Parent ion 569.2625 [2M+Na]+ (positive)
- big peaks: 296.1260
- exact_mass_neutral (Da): 273.1365
- State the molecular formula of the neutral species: C16H19NO3
- Fragmentation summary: 296.1260 C16H19NNaO3+
- Instrument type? Bruker timsTOF Pro 2
- Which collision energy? 20 eV
- Collision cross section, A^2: 224.3
